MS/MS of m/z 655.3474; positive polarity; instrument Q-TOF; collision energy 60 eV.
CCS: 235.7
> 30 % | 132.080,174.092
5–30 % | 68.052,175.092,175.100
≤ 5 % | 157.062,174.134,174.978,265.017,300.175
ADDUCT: [2M+H]+
NEUTRAL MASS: 327.1695
FORMULA: C17H21N5O2
PRECURSOR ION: C34H43N10O4+
FRAGMENTS: 174.092 C11H12NO+; 132.080 C9H10N+
GROUPS: amide; benzene ring
SMILES: CC(=O)N1CCc2ccccc2C1CC(=O)NCc1cnnn1C
